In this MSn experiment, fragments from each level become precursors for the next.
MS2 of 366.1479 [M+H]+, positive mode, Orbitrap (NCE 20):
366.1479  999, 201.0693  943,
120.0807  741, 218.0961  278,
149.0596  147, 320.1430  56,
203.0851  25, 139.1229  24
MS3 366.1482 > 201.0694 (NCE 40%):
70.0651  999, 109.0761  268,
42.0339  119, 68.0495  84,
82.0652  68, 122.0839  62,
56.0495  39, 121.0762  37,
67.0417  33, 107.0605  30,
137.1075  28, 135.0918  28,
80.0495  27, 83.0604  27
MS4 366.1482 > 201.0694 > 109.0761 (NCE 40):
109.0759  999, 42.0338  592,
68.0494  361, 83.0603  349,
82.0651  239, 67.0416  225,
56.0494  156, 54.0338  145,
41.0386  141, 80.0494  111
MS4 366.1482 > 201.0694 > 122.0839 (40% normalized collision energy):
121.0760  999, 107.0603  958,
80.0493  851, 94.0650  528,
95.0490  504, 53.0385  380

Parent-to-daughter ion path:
C17H24N3O4S+ -(C9H11NO2)-> C8H13N2O2S+ -(C2H4O2S)-> C6H9N2+
C17H24N3O4S+ -(C9H11NO2)-> C8H13N2O2S+ -(CH3O2S)-> C7H10N2+
- Best-fit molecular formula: C17H23N3O4S
- Propose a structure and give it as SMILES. CCc1nn(C)c(CC)c1S(=O)(=O)NC(C(=O)O)c1cccc(C)c1
